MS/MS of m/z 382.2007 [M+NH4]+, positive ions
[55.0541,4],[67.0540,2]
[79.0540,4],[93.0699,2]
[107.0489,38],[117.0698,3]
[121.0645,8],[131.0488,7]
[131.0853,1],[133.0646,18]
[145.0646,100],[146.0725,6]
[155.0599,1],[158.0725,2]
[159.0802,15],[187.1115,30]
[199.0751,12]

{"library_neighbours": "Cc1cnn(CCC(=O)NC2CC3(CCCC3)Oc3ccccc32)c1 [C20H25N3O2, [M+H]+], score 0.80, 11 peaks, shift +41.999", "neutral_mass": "364.1675", "candidate_formulas": "C11H24F4N6OS (+0.1 ppm), C11H25ClN10S (-1.1 ppm), C23H24O4 (-1.6 ppm), C16H30ClN2O3P (-3.8 ppm), C14H18F2N10 (-4.2 ppm); 38 CHNOPSFCl formulas within 5 ppm", "formula": "C23H24O4", "name": "cyclofenil", "smiles": "CC(=O)Oc1ccc(C(=C2CCCCC2)c2ccc(OC(C)=O)cc2)cc1", "instrument": "Orbitrap ID-X", "collision_energy": "60% (normalized)"}
